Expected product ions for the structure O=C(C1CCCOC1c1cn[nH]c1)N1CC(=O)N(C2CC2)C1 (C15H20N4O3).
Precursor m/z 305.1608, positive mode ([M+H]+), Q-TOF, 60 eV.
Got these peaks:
mz <- c(80.0501, 81.0455, 91.0546, 92.0499, 93.0578, 95.0247, 95.0608, 105.0457, 106.0657, 107.0609, 108.0815, 119.0611)
i <- c(50, 100, 15, 10, 40, 27, 11, 7, 7, 26, 7, 59)
CCS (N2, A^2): 178.6
